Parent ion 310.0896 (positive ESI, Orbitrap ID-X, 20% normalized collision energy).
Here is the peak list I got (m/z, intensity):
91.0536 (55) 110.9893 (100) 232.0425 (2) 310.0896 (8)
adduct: [M+H]+
candidate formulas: C18H15NO2S (-0.1 ppm), C8H19ClF2N3O3P (+0.8 ppm), C16H9F2N5 (-0.9 ppm), C9H15N3O9 (+4.8 ppm); 26 CHNOPSFCl formulas within 5 ppm
formula: C18H15NO2S
diagnostic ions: 91.0536 = benzyl/tropylium
smiles: O=C(Nc1ccccc1OCc1ccccc1)c1cccs1
name: N-[2-(benzyloxy)phenyl]-2-thiophenecarboxamide
